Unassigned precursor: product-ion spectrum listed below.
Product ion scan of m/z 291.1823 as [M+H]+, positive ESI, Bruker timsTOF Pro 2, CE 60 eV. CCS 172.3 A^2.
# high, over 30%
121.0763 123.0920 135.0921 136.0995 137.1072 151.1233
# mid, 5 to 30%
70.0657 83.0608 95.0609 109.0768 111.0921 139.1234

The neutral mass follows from [M+H]+ as 291.1823 - 1.0073 = 290.1750 Da.
formula_candidates=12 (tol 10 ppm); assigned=C15H22N4O2; error=+2.6 ppm; rdbe=7
The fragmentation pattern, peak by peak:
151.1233 C9H15N2+, loss of C6H8N2O2
139.1234 C8H15N2+, loss of C7H8N2O2
137.1072 C8H13N2+, loss of C7H10N2O2
136.0995 C8H12N2+, loss of C7H11N2O2
135.0921 C8H11N2+, loss of C7H12N2O2
123.0920 C7H11N2+, loss of C8H12N2O2
121.0763 C7H9N2+, loss of C8H14N2O2
Annotated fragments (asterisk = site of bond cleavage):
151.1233 *Cc1c(CC)nn(C)c1CC
139.1234 *c1c(CC)nn(C)c1CC
137.1072 *c1c(CC)nn(C)c1CC
136.0995 *c1c(CC)nn(C)c1CC
The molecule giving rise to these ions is CCc1nn(C)c(CC)c1CNC(=O)NCc1ccco1 (C15H22N4O2).
Exact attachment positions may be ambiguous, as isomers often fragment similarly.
